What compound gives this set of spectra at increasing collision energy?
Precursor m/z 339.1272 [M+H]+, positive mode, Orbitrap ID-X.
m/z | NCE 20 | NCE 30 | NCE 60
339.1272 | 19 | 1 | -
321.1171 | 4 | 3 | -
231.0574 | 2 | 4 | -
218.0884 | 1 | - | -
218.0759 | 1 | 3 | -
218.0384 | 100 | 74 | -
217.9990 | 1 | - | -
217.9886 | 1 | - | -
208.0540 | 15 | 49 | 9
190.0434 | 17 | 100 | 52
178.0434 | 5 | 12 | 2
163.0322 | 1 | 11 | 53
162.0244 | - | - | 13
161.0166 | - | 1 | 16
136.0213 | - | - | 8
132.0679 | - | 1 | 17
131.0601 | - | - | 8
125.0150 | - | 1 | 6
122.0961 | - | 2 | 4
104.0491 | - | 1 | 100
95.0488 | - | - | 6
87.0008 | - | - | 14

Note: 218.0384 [C10H8N3OS+] is the top peak at low CE, replaced by 104.0491 [C7H6N+] once the energy is high.
Q: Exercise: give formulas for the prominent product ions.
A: 218.0384 C10H8N3OS+; 190.0434 C9H8N3S+; 178.0434 C8H8N3S+; 161.0166 C8H5N2S+; 104.0491 C7H6N+
Q: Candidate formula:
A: C18H18N4OS
Q: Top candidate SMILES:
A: CCc1cccc(NC(=O)CSc2ncnn2-c2ccccc2)c1
